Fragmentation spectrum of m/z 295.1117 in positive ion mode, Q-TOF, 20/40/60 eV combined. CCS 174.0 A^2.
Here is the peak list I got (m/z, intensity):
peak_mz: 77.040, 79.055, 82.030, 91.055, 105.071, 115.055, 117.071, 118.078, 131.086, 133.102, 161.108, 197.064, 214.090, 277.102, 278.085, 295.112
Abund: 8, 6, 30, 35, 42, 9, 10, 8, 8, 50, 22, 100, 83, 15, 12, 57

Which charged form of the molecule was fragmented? [M+H]+. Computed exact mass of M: 294.1038. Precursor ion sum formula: C14H19N2O3S+. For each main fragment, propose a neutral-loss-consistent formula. 277.102 C14H17N2O2S+; 214.090 C10H16NO2S+; 197.064 C10H13O2S+; 133.102 C10H13+; 82.030 C4H4NO+. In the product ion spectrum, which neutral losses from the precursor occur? H2O (water) to 277.102. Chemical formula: C14H18N2O3S. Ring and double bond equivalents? 7. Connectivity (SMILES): CC(C)(C)c1ccc(S(=O)(=O)NCc2cocn2)cc1.
